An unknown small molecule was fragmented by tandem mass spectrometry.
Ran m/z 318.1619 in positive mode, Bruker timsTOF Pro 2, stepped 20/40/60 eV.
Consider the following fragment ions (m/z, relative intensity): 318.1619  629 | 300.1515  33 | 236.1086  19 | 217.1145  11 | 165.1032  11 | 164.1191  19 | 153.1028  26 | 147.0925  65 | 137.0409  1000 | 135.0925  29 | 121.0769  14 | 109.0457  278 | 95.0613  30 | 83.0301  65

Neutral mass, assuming [M+H]+: 318.1619 - 1.0073 = 317.1546 Da.
Only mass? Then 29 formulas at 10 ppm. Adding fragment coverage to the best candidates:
C14H21F2N3O3 -1.5 ppm, 98%
C17H20FN3O2 +2.1 ppm, 100%
C15H25FNO3P -3.1 ppm, 98%
C12H21ClFN7 +4.8 ppm, 98%
C10H17F2N9O +7.0 ppm, 100%
Candidates C17H20FN3O2 and C10H17F2N9O share identical fragment coverage; final call C17H20FN3O2 (+2.1 ppm, RDBE 9).
Going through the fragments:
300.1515 C17H19FN3O+, loss of water (H2O)
137.0409 C8H6FO+, loss of C9H15N3O
109.0457 C7H6F+, loss of C10H15N3O2; fluorobenzyl
For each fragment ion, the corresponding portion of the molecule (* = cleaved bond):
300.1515 *CC1CN(C(=O)c2cccc(C)c2F)CC1c1cnn(C)c1
137.0409 *C(=O)c1cccc(C)c1F
109.0457 *c1cccc(C)c1F
Our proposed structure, Cc1cccc(C(=O)N2CC(CO)C(c3cnn(C)c3)C2)c1F, matches the formula C17H20FN3O2.
